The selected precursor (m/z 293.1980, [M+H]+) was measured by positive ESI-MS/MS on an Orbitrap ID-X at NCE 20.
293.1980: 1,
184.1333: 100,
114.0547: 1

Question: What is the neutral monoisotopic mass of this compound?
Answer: 292.1899
Question: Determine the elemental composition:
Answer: C15H24N4O2
Question: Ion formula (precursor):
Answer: C15H25N4O2+
Question: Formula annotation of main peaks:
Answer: 184.1333 C10H18NO2+
Question: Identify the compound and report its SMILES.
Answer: CC(Cn1cc(C2CC2)nn1)NC(=O)C1(C)CCCOC1
